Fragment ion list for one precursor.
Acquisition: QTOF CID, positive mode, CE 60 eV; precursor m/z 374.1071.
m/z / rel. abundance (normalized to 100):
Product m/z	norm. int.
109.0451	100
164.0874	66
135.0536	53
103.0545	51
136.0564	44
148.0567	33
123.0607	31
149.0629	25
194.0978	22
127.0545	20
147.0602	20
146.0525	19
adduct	[M+H]+
neutral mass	373.0993
formula	C19H17ClFN3O2
smiles	Fc1cccc(C2CN(Cc3nc(-c4cccc(Cl)c4)no3)CCO2)c1
